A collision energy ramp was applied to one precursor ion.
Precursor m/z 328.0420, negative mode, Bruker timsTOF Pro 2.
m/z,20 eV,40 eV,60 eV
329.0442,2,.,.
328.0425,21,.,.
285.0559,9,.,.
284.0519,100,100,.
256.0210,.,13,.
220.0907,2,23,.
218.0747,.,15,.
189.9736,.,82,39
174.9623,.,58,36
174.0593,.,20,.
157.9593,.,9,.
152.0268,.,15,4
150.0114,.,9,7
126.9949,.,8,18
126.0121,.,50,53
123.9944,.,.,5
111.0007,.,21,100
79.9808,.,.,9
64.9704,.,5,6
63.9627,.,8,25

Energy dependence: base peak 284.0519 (C13H15ClNO2S-) at low CE -> 111.0007 (C6H4Cl-) at high CE.
{"adduct": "[M-H]-", "fragments": "284.0519 C13H15ClNO2S-; 256.0210 C11H11ClNO2S-; 189.9736 C6H5ClNO2S-; 174.9623 C6H4ClO2S-; 174.0593 C7H12NO2S-; 126.9949 C6H4ClO-; 111.0007 C6H4Cl-; 63.9627 O2S-", "formula": "C14H16ClNO4S", "smiles": "O=C(O)c1ccc(S(=O)(=O)NC2CCCC3CC32)c(Cl)c1"}
